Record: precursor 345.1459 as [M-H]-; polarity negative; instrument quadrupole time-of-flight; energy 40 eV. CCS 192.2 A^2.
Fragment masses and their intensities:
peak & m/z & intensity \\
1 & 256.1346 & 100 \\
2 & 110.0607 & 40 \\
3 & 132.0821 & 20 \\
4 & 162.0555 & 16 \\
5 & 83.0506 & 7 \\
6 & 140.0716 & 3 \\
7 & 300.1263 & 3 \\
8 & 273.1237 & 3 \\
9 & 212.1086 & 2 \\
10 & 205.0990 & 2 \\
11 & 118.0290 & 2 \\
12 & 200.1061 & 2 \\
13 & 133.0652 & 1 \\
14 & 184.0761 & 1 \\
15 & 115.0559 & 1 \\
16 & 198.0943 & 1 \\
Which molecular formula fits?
C18H22N2O5
Structure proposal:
N1(C(=O)C2(C(=O)O)CC2)CCN(C(=O)c2ccccc2OCC)CC1
Proposed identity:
1-[4-(2-ethoxybenzoyl)piperazine-1-carbonyl]cyclopropane-1-carboxylic acid
